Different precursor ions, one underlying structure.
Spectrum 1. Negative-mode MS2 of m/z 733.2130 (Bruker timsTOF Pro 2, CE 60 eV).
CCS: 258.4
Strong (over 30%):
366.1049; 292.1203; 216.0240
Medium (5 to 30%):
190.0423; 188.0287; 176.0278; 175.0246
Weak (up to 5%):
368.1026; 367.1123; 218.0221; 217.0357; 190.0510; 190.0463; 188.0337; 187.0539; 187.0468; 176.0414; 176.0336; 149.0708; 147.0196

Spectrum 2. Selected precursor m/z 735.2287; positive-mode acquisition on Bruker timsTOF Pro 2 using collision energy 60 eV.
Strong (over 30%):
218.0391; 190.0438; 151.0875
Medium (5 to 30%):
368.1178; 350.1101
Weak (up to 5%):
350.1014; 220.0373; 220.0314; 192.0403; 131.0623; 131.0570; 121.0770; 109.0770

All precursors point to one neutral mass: 367.1101 from 733.2130 as [2M-H]-, 367.1107 from 735.2287 as [2M+H]+.
Question: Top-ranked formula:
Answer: C18H17N5O2S
Question: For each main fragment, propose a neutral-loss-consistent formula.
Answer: from the [2M+H]+ precursor, 368.1178 C18H18N5O2S+; 218.0391 C10H8N3OS+; 190.0438 C9H8N3S+; 151.0875 C8H11N2O+; 109.0770 C6H9N2+
Question: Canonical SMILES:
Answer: CC(=O)Nc1ccc(NC(=O)CSc2nnc(-c3ccccc3)[nH]2)cc1
